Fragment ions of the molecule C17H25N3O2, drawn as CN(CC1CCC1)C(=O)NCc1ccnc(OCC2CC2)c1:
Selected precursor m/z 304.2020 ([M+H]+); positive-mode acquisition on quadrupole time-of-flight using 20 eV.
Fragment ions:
100.1125: 7 | 151.0510: 11 | 182.0933: 3 | 205.0979: 10 | 250.1556: 100 | 304.2025: 39
CCS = 178.7
